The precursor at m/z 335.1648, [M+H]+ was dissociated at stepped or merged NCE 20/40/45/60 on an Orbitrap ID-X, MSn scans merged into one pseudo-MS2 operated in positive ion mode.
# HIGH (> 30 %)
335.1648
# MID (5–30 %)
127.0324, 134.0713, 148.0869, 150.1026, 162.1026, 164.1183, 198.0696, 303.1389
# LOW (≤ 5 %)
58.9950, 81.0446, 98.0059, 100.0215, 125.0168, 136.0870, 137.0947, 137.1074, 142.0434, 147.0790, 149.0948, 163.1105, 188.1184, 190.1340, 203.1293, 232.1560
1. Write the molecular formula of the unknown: C15H22N6OS
2. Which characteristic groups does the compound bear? methoxy, piperazine, pyrimidine
3. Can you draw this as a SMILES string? Cc1ncnc(N2CCN(c3nc(COC)ns3)CC2)c1CC
